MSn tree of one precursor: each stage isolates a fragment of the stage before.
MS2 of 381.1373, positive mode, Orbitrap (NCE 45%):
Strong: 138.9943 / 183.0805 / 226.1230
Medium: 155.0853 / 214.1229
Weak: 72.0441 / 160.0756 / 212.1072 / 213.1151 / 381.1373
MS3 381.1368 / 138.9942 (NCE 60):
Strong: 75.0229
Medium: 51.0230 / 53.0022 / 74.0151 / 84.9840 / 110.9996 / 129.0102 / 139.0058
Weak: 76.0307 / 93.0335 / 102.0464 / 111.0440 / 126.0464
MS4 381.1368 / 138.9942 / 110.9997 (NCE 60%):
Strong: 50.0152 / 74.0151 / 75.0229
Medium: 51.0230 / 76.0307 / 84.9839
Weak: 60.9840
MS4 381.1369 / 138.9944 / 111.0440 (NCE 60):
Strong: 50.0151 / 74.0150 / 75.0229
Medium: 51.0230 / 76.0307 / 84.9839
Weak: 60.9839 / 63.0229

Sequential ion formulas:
C22H22ClN2O2+, minus C15H18N2O gives C7H4ClO+, minus CO gives C6H4Cl+
ADDUCT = [M+H]+
FORMULA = C22H21ClN2O2
CLASS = Benzenoids > Benzene and substituted derivatives > Benzoyl derivatives
SMILES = O=C(c1ccc(Cl)cc1)N1CCC(=Cc2ccc(C3=NCCO3)cc2)CC1
